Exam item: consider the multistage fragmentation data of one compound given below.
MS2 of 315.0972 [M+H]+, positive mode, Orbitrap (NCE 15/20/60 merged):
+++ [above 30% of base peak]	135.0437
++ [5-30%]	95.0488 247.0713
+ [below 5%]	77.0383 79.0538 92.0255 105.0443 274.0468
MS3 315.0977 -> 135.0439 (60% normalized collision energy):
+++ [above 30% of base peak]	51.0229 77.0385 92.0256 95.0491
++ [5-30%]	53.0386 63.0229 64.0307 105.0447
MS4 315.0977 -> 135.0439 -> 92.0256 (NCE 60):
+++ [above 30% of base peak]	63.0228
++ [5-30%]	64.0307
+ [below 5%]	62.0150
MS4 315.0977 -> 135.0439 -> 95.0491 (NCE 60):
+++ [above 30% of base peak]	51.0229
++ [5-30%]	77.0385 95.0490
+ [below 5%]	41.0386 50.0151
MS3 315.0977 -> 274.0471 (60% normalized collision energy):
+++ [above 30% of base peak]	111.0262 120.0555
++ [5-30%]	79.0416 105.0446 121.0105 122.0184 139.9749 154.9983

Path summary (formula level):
C16H15N2O5+ -(C8H8N2O3)-> C8H7O2+ -(C2H3O)-> C6H4O+
C16H15N2O5+ -(C8H8N2O3)-> C8H7O2+ -(C2O)-> C6H7O+
Q: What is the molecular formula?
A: C16H14N2O5
Q: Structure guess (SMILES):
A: COc1ccccc1C(=O)NN1C(=O)C2C3C=CC(O3)C2C1=O
